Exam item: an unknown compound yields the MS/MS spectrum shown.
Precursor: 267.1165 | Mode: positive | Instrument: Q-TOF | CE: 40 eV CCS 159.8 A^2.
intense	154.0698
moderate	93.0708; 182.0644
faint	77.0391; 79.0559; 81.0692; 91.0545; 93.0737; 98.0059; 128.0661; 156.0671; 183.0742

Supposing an [M+H]+ ion, M works out to 267.1165 - 1.0073 = 266.1092 Da.
21 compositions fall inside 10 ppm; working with C13H18N2O2S (+1.2 ppm; RDBE 6).
Explaining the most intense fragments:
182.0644 C9H12NOS+, loss of C4H7NO
154.0698 C8H12NS+, loss of C5H7NO2
Record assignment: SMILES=O=C(Cn1c2c(sc1=O)CCCCC2)NC1CC1; formula=C13H18N2O2S
